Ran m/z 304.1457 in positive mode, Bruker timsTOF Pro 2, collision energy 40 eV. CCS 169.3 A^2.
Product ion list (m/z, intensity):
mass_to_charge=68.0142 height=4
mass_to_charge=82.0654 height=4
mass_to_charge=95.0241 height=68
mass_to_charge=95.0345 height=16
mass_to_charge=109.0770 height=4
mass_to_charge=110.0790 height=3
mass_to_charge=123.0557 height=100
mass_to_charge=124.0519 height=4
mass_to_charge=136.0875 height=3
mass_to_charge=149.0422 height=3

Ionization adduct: [M+H]+
Which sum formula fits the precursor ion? C16H19FN3O2+
Identify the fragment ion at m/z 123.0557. C6H7N2O+
The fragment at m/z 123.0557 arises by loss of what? C10H12FNO
Elemental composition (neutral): C16H18FN3O2
Connectivity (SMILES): CCn1cc(C(=O)N2CC(O)CC2c2cccc(F)c2)cn1
Structure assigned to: 1-(1-ethyl-1H-pyrazole-4-carbonyl)-5-(3-fluorophenyl)pyrrolidin-3-ol
